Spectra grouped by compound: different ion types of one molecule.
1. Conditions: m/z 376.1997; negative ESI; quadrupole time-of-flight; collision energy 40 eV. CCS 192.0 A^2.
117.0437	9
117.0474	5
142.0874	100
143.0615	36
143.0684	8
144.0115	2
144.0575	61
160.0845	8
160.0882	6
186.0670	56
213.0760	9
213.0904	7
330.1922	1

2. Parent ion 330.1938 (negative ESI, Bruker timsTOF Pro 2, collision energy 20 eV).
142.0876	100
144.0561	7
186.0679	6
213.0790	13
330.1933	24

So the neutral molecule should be 331.2015 from 376.1997 as [M+HCOO]-; 331.2011 from 330.1938 as [M-H]-.
What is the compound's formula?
C17H25N5O2
Top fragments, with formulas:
from the [M-H]- precursor, 213.0790 C11H9N4O-; 186.0679 C10H8N3O-; 144.0561 C8H6N3-; 142.0876 C7H12NO2-
Compound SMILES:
CC(C)CC(CO)NC(=O)NC(C)c1cccc(-n2cncn2)c1
